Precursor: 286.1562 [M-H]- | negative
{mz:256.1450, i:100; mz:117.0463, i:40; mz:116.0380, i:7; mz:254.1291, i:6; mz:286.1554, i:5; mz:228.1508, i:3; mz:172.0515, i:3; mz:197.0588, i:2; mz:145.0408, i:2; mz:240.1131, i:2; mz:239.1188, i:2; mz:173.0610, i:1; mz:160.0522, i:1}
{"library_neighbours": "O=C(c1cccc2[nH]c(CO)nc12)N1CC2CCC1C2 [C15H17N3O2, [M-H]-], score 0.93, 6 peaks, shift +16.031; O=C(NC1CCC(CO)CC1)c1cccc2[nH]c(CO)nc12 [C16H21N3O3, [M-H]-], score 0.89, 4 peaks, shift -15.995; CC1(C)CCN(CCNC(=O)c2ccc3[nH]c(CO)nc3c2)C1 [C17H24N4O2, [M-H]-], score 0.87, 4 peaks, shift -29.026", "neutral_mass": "287.1634", "candidate_formulas": "C16H21N3O2 (+0.3 ppm), C8H23ClFN7O (-0.7 ppm), C11H22ClN7 (+3.3 ppm), C14H26NO3P (-5.4 ppm), C10H23F2N3O4 (-7.6 ppm); 15 CHNOPSFCl formulas within 10 ppm", "formula": "C16H21N3O2", "fragments": "256.1450 C15H18N3O-; 254.1291 C15H16N3O-; 117.0463 C7H5N2-; 116.0380 C7H4N2-", "neutral_losses": "CH2O (formaldehyde) to 256.1450", "smiles": "CC1CCCN(C(=O)c2cccc3[nH]c(CO)nc23)CC1", "instrument": "Bruker timsTOF Pro 2", "collision_energy": "40 eV", "ccs": "180.6"}
